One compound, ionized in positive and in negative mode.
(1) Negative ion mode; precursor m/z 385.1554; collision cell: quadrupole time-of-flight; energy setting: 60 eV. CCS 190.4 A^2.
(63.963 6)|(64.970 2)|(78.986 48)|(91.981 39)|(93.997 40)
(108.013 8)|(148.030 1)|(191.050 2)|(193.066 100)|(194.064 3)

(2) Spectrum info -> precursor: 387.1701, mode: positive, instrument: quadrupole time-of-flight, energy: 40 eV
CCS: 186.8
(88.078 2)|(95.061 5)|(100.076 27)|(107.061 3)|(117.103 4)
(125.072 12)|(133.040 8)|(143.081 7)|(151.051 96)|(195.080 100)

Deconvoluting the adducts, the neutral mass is 386.1627 from 385.1554 as [M-H]-, 386.1628 from 387.1701 as [M+H]+.
formula	C16H26N4O5S
fragments	from the [M+H]+ precursor, 151.051 C7H7N2O2+, 143.081 C6H11N2O2+, 133.040 C7H5N2O+, 125.072 C6H9N2O+, 100.076 C5H10NO+
smiles	Cc1cnc(OC(C)C)c(NC(=O)N2CCOCC2CNS(C)(=O)=O)c1
name	3-(methanesulfonamidomethyl)-N-[5-methyl-2-(propan-2-yloxy)pyridin-3-yl]morpholine-4-carboxamide
